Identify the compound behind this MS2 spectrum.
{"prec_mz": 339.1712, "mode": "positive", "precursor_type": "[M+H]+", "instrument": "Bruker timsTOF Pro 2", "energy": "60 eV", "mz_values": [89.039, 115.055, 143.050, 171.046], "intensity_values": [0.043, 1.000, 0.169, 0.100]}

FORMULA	C20H22N2O3
SMILES	O=C(c1cccc(-c2ccoc2)c1)N1CCC(N2CCCC2=O)CC1
